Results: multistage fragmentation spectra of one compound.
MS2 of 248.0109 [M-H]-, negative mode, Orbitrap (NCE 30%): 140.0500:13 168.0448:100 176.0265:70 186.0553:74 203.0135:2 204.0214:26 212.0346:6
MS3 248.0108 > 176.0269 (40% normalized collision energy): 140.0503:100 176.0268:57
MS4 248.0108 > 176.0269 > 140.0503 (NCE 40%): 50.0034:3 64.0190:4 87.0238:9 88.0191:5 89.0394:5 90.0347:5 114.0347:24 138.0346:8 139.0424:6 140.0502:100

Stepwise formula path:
C12H7ClNO3- -(C2O3)-> C10H7ClN- -(ClH)-> C10H6N-
Question: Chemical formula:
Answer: C12H8ClNO3
Question: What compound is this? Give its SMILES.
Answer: O=C(O)c1ccc(=O)n(-c2cccc(Cl)c2)c1
